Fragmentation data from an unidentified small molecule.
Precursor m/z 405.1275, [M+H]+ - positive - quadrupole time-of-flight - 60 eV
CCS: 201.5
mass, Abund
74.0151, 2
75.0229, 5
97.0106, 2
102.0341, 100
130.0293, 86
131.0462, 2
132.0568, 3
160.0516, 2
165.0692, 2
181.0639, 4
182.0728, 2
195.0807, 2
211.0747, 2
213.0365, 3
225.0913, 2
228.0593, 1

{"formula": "C23H20N2O3S", "smiles": "COc1cc2c(cc1OC)C(c1cccs1)N(C(=O)c1ccc(C#N)cc1)CC2"}
